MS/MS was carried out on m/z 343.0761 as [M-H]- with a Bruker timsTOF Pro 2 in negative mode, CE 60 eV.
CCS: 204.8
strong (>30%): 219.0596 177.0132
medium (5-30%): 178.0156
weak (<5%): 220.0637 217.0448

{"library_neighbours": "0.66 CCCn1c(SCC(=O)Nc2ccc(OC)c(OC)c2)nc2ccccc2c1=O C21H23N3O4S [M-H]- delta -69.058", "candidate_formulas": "C17H16N2O4S (+0.9 ppm), C8H16F4N2O8 (-2.6 ppm), C11H19Cl2F5N2 (-3.4 ppm), C9H14F6N2O5 (+7.8 ppm), C10H16F3N4O4P (-8.0 ppm); 102 CHNOPSFCl formulas within 10 ppm", "formula": "C17H16N2O4S", "fragments": "219.0596 C11H11N2OS-; 177.0132 C8H5N2OS-", "groups": "carboxylic acid, furan, thiophene, pyrimidine", "smiles": "CC1CCc2c(sc3ncn(Cc4cc(C(=O)O)co4)c(=O)c23)C1"}
